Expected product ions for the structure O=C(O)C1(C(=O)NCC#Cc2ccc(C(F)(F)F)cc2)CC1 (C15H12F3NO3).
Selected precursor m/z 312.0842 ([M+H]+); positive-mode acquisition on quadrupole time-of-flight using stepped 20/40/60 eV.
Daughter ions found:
(131.0733 4%) (133.0452 7%) (151.0369 4%) (159.0423 7%) (165.0513 7%) (171.0422 6%) (178.0470 13%) (180.0624 4%) (183.0422 31%) (185.0536 5%) (198.0557 5%) (200.0685 14%) (238.0845 7%) (266.0794 100%) (294.0740 6%) (312.0849 42%)
